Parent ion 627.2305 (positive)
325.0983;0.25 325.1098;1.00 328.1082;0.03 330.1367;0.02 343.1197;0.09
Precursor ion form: [2M+Na]+
Predicted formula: C15H18N4OS
MS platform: Bruker timsTOF Pro 2
Collision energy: 20 eV
Collision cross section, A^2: 246.4
